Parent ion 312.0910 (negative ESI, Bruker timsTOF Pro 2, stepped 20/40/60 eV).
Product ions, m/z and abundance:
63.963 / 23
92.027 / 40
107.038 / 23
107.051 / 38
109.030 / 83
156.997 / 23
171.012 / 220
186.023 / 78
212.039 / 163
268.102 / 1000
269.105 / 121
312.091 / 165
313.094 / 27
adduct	[M-H]-
formula	C14H19NO5S
smiles	COc1cccc(S(=O)(=O)N2CC(C(=O)O)CCC2C)c1
